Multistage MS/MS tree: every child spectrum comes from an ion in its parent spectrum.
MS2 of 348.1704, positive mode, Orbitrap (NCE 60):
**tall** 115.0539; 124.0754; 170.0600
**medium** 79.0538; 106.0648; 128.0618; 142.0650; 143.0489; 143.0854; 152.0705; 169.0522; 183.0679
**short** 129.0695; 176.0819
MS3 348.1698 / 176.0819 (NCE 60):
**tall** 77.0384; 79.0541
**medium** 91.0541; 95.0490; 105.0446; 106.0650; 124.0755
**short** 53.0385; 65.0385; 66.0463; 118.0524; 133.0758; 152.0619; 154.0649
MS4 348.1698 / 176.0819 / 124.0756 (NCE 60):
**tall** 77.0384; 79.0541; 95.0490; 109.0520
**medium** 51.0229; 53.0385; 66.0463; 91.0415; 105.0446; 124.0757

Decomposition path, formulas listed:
C21H22N3O2+, minus C12H12O gives C9H10N3O+, minus C2N2 gives C7H10NO+
Adduct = [M+H]+
Formula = C21H21N3O2
Smiles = CCOc1ccc2ccccc2c1C=NNC(=O)c1ccc(CC)cn1
